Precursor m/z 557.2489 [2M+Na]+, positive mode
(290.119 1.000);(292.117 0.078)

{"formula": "C14H21NO2S", "fragments": "290.119 C14H21NNaO2S+", "instrument": "Bruker timsTOF Pro 2", "collision_energy": "stepped 20/40/60 eV", "ccs": "232.6"}
